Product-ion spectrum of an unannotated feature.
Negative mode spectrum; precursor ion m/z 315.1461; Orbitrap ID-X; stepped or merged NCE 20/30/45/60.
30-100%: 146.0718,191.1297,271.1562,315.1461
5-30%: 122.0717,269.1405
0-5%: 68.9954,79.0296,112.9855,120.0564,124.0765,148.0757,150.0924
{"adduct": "[M-H]-", "precursor_ion": "C16H19N4O3-", "formula": "C16H20N4O3", "smiles": "C1CC(CC(=O)O)CN(C(=O)c2cnc3c(c2)c(C)nn3C)C1"}
